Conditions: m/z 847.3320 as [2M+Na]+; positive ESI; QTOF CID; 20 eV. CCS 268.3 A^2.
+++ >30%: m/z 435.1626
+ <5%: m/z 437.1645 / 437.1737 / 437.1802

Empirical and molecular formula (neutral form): C22H22F2N4O2.
